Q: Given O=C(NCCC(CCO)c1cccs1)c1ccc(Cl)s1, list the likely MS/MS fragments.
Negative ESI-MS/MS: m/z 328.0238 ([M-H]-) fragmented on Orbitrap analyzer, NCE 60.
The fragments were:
dominant (above 30% of base peak) | 41.9980 [CNO-], 116.9564 [C4H2ClS-], 80.9798 [C4HS-]
